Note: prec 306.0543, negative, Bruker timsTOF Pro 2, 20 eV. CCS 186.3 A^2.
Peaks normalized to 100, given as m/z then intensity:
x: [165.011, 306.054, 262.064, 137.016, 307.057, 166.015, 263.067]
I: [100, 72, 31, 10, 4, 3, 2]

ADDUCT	[M-H]-
PRECURSOR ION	C15H13ClNO4-
FORMULA	C15H14ClNO4
SMILES	Cc1c(C(=O)N2CCC(C(=O)O)C2)oc2c(Cl)cccc12
